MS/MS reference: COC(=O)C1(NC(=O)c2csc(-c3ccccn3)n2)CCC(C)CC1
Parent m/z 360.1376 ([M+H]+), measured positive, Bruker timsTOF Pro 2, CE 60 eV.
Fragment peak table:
m/z 78.035|13% <C5H4N+>; 95.086|5% <C7H11+>; 105.045|3%; 117.045|2%; 122.007|13%; 134.006|8%; 161.017|100% <C8H5N2S+>; 189.012|70% <C9H5N2OS+>
Collision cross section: 183.4
